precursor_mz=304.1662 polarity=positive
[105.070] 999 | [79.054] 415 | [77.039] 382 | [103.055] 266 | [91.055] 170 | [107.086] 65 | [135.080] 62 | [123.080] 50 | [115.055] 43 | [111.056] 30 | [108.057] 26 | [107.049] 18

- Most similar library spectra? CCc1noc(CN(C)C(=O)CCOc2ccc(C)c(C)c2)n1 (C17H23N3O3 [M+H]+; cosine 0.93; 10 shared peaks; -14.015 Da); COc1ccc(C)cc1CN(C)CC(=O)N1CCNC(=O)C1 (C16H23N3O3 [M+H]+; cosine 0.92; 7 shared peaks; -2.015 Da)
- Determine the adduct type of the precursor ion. [M+H]+
- Formula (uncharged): C16H21N3O3
- Peak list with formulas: 105.070 C8H9+, 103.055 C8H7+, 91.055 C7H7+, 79.054 C6H7+, 77.039 C6H5+
- What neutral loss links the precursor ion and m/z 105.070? C8H13N3O3
- In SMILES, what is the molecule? Cc1noc(C(C)NC(=O)CCOc2ccc(C)c(C)c2)n1
- MS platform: Bruker timsTOF Pro 2
- Collision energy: 60 eV
- CCS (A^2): 171.0
